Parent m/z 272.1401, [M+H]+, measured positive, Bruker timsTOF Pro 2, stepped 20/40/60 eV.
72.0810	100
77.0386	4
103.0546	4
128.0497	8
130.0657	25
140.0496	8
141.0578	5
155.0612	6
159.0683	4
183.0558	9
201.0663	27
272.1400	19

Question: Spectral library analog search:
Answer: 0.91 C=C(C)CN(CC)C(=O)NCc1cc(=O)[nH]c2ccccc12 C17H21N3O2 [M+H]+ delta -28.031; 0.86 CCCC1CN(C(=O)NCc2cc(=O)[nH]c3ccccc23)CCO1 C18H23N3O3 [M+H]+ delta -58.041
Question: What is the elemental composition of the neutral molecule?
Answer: C15H17N3O2
Question: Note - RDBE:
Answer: 9
Question: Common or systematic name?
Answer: 3-cyclopropyl-3-methyl-1-[(2-oxo-1,2-dihydroquinolin-4-yl)methyl]urea
Question: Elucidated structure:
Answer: N(C)(C(=O)NCc1cc(=O)[nH]c2ccccc12)C1CC1
